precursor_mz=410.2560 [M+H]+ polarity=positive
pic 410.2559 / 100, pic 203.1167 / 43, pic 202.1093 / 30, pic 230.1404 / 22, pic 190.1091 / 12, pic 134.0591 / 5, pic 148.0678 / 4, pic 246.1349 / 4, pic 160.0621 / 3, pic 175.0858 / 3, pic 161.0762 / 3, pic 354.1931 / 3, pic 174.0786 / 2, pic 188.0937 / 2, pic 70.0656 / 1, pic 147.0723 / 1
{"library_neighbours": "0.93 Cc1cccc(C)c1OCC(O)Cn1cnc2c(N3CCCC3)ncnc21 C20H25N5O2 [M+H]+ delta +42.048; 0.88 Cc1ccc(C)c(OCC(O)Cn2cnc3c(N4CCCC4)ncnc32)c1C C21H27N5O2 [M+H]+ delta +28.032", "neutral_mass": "409.2478", "formula": "C23H31N5O2", "precursor_ion": "C23H32N5O2+", "smiles": "Cc1cc(C(C)(C)C)ccc1OCC(O)Cn1cnc2c(N3CCCC3)ncnc21", "instrument": "Bruker timsTOF Pro 2", "collision_energy": "20/40/60 eV combined", "ccs": "194.6"}
